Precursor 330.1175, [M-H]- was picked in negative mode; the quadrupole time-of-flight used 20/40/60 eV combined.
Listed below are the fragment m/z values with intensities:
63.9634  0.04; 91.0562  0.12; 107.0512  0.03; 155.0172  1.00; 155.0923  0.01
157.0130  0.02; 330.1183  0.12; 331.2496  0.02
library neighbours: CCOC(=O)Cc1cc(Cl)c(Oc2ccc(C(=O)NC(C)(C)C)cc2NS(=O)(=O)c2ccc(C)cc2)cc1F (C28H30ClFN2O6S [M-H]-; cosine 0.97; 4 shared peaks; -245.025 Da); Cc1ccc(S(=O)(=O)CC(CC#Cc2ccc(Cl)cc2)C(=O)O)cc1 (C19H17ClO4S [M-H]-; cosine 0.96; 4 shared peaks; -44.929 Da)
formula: C18H21NO3S
fragments: 155.0172 C7H7O2S-, 91.0562 C7H7-, 63.9634 O2S-
smiles: c1(NC(=O)CCS(=O)(=O)c2ccc(C)cc2)ccccc1CC
